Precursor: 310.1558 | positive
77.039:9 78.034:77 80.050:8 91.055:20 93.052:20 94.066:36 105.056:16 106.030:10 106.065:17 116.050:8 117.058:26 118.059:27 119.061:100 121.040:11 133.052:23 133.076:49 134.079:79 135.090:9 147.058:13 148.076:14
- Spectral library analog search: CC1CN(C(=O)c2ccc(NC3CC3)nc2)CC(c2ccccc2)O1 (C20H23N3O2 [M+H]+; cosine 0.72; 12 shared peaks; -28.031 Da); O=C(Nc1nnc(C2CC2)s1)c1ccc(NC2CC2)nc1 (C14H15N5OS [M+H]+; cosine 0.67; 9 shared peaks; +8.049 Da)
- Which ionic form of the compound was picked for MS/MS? [M+H]+
- Candidate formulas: C18H19N3O2 (+2.6 ppm), C10H20F5N3O2 (+3.1 ppm), C8H20FN9OS (-3.3 ppm), C13H25FNO4P (-6.5 ppm); 26 CHNOPSFCl formulas within 10 ppm
- Identify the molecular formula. C18H19N3O2
- Annotated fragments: 133.076 C8H9N2+, 133.052 C8H7NO+, 119.061 C7H7N2+, 117.058 C8H7N+, 78.034 C5H4N+
- Seeing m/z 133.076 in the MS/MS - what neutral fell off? C10H11NO2
- Key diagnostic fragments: 91.055 = benzyl/tropylium, 77.039 = phenyl
- Double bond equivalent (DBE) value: 11
- Top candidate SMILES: c1ccc2c(c1OC)CN(C(=O)c1ccc(NC3CC3)nc1)C2
- Which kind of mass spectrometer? Bruker timsTOF Pro 2
- Energy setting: 60 eV
- Collision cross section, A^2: 183.5
